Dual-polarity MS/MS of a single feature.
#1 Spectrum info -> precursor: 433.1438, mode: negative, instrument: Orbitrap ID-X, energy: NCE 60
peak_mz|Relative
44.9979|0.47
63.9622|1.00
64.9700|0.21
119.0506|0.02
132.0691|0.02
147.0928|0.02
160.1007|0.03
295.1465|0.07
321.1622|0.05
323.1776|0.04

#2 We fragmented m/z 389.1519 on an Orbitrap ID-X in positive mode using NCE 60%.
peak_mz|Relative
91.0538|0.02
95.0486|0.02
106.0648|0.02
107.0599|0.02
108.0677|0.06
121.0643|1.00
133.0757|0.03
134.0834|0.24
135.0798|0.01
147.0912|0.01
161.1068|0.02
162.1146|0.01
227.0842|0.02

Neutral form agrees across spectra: 388.1456 from 433.1438 as [M+HCOO]-; 388.1446 from 389.1519 as [M+H]+.
{"formula": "C20H24N2O4S", "fragments": "from the [M+H]+ precursor, 134.0834 C8H10N2+; 121.0643 C8H9O+; 108.0677 C6H8N2+", "smiles": "COc1ccc(CCC(=O)Nc2ccc(N3CCCCS3(=O)=O)cc2)cc1"}
